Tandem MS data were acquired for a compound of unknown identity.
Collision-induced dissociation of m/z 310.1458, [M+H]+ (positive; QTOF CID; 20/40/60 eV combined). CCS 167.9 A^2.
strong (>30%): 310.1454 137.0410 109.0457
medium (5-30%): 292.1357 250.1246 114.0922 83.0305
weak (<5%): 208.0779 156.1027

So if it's [M+H]+, the molecule itself is 310.1458 - 1.0073 = 309.1385 Da.
We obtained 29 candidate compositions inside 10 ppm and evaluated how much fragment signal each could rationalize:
C16H20FNO4 +2.9 ppm, 100%
C14H17F2N5O -5.2 ppm, 98%
C16H21ClFN3 -7.4 ppm, 91%
Fragment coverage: C16H20FNO4 equals C14H17F2N5O. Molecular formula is C16H20FNO4 (+2.9 ppm, RDBE 7).
What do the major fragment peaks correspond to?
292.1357 C16H19FNO3+, loss of water (H2O)
250.1246 C14H17FNO2+, loss of acetic acid (C2H4O2)
137.0410 C8H6FO+, loss of C8H15NO3
114.0922 C6H12NO+, loss of C10H9FO3
109.0457 C7H6F+, loss of C9H15NO4; fluorobenzyl
Pretty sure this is 3-[1-(2-fluoro-5-methylphenyl)-N-[(oxolan-2-yl)methyl]formamido]propanoic acid, C16H20FNO4, SMILES Fc1ccc(C)cc1C(=O)N(CCC(=O)O)CC1CCCO1.
